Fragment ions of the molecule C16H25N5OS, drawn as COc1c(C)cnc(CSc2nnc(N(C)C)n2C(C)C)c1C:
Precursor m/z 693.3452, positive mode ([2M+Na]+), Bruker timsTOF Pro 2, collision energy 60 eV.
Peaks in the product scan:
Peak m/z	rel. int.	assignment
358.1675	100	C16H25N5NaOS+
208.0776	67
166.0295	25
208.0898	10
316.1210	5	C13H19N5NaOS+
135.0804	5	C9H11O+
Collision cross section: 263.9
